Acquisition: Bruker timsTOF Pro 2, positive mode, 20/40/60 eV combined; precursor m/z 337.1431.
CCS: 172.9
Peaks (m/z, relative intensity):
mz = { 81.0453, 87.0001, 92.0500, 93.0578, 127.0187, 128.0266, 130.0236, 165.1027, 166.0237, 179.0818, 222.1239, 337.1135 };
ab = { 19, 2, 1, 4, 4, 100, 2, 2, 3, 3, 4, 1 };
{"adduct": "[M+H]+", "neutral_mass": "336.1353", "fragments": "128.0266 C6H7ClN+, 93.0578 C6H7N+, 81.0453 C4H5N2+", "formula": "C16H21ClN4O2", "smiles": "CN(Cc1cc(Cl)cn1C)C(=O)C1CCCOC1c1cn[nH]c1"}
